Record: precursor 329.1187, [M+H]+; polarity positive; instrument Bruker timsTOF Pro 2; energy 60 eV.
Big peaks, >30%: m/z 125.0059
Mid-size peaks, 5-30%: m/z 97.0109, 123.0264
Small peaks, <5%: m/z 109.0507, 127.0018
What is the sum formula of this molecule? C15H16N6OS
SMILES: Cc1ccsc1C(=O)N1CCN(c2cncc3ncnn23)CC1
